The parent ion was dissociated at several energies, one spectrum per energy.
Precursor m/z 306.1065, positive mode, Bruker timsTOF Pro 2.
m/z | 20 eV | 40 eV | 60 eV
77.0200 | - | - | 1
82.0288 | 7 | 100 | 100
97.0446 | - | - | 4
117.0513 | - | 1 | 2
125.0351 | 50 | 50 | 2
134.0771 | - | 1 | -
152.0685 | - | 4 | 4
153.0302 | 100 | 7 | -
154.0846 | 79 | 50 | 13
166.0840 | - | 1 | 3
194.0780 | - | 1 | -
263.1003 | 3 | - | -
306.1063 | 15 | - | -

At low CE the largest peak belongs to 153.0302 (C6H5N2O3+); by high CE, 82.0288 (C4H4NO+) is largest.
ADDUCT: [M+H]+
FORMULA: C12H14F3N3O3
NAME: 1-{2-oxo-2-[3-(trifluoromethyl)piperidin-1-yl]ethyl}-1,2,3,4-tetrahydropyrimidine-2,4-dione
SMILES: O=C(Cn1ccc(=O)[nH]c1=O)N1CCCC(C(F)(F)F)C1
